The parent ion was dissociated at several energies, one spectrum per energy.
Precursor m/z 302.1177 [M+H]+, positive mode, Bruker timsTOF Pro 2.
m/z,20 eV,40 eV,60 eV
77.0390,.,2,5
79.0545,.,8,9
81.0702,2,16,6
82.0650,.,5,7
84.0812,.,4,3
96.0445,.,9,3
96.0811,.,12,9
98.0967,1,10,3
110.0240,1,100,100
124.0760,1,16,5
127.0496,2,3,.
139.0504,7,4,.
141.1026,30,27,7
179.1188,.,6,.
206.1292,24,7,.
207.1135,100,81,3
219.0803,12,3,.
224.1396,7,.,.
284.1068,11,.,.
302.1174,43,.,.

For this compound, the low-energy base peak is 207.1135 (C11H15N2O2+) and the high-energy base peak is 110.0240 (C5H4NO2+).
FORMULA: C12H19N3O4S
SMILES: Cc1cc(C(=O)N2CCCCC2CNS(C)(=O)=O)no1
